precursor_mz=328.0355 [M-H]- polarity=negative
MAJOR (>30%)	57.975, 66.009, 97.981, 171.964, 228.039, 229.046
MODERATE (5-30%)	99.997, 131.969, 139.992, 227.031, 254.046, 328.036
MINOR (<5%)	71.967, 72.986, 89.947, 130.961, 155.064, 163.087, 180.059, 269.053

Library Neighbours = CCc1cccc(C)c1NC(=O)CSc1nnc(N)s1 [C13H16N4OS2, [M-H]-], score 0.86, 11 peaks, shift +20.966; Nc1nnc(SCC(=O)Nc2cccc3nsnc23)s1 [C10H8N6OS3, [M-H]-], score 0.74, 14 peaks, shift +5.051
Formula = C11H15N5OS3
Precursor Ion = C11H14N5OS3-
Fragments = 229.046 C9H13N2OS2-; 227.031 C9H11N2OS2-; 171.964 C4H2N3OS2-; 155.064 C7H11N2S-; 131.969 C2H2N3S2-; 99.997 C2H2N3S-; 97.981 C2N3S-; 57.975 CNS-
Smiles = CC(C)(C)c1csc(NC(=O)CSc2nnc(N)s2)n1
Instrument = Orbitrap ID-X
Collision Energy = 30% (normalized)
